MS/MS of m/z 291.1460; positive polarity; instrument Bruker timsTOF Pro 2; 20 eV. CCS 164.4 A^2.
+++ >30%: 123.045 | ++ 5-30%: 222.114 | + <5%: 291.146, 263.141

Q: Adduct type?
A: [M+H]+
Q: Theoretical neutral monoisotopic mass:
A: 290.1379
Q: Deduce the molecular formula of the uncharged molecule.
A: C14H18N4O3
Q: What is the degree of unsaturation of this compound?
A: 8
Q: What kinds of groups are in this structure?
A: amide; morpholine; furan
Q: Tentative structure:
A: Cc1cc(C(=O)N2CCOC(Cn3ccnn3)C2)c(C)o1
